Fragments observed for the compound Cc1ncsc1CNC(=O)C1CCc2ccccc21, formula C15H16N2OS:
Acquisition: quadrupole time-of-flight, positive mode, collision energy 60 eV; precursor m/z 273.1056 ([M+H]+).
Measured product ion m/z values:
      m/z rel_int %
-------------------
   73.011       4.0
   85.011       8.3
   91.055      49.4
  100.022      15.7
  112.022      13.3
  113.029       5.4
  115.055     100.0
  117.070      98.5
